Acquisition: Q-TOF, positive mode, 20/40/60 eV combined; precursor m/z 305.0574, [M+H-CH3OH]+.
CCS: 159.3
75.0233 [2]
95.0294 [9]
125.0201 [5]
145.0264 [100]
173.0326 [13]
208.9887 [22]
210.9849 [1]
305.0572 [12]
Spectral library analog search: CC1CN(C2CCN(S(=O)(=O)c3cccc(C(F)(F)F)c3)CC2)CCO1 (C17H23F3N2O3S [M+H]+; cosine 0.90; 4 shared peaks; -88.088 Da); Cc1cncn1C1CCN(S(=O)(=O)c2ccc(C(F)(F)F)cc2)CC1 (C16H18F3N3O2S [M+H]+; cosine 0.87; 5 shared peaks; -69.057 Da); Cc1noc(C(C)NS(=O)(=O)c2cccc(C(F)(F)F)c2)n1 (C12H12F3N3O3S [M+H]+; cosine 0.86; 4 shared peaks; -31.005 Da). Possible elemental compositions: C13H15F3N2O3S (+2.4 ppm), C10H14ClFN6O4 (+4.3 ppm), C12H21N2O3PS2 (+9.6 ppm); 106 CHNOPSFCl formulas within 10 ppm. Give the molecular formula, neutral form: C13H15F3N2O3S. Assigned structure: COCCN(CCC#N)S(=O)(=O)c1ccc(C(F)(F)F)cc1. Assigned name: N-(2-cyanoethyl)-N-(2-methoxyethyl)-4-(trifluoromethyl)benzene-1-sulfonamide.
